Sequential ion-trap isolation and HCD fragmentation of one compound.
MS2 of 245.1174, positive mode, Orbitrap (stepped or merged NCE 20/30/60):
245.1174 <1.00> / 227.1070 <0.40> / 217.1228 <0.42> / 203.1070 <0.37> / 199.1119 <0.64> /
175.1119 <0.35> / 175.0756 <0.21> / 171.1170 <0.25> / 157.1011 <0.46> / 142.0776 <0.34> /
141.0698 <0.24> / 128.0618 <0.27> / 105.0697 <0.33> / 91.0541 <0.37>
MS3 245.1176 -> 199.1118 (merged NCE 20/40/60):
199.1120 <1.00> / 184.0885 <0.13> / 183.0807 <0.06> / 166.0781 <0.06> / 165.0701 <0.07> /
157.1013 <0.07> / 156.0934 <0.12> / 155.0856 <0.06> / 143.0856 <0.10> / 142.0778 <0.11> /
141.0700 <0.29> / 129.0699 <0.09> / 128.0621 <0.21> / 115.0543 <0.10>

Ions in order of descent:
C15H17O3+ -(CH2O2)-> C14H15O+
Precursor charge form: [M+H-H2O]+
Write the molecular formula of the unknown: C15H18O4
Chemical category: Prenol lipids / Terpene lactones
In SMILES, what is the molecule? C=C1C(=O)OC2C1CCC(C)=C1CCC(=O)OC12C
Best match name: Psilostachyin B
Organism(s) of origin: Ambrosia tenuifolia, Ambrosia psilostachya, Ambrosia confertiflora, Ambrosia artemisiifolia, among others
